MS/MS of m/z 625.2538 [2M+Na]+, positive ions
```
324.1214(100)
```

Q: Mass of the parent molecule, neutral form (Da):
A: 301.1314
Q: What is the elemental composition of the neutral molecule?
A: C17H19NO4
Q: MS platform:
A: Bruker timsTOF Pro 2
Q: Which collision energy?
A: 20 eV
Q: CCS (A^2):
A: 231.1
